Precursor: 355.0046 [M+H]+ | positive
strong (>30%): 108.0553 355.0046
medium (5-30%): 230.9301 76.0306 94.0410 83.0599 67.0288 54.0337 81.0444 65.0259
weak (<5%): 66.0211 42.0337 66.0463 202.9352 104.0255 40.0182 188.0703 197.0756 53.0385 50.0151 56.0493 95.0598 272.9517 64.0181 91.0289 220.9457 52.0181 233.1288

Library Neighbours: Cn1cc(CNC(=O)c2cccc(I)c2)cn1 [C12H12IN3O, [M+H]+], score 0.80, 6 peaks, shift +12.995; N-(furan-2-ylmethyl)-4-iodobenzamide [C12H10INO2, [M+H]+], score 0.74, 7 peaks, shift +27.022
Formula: C12H11IN4O
Smiles: Cn1nccc1C=NNC(=O)c1ccccc1I
Instrument: Orbitrap ID-X, MSn scans merged into one pseudo-MS2
Collision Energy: stepped or merged NCE 20/30/40/60
